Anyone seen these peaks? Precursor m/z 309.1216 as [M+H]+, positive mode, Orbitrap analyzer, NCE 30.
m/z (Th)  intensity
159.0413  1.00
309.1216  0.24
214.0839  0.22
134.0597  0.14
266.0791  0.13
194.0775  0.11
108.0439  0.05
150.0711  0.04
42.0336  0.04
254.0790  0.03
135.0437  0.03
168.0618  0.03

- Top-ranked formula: C16H15F3N2O
- Identify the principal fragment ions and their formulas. 214.0839 C11H11F3N+, 194.0775 C11H10F2N+, 159.0413 C8H6F3+, 150.0711 C9H9FN+, 134.0597 C8H8NO+, 108.0439 C6H6NO+, 42.0336 C2H4N+
- Which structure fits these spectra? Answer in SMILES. FC(F)(F)c1ccccc1CN1CC(Oc2ccncc2)C1
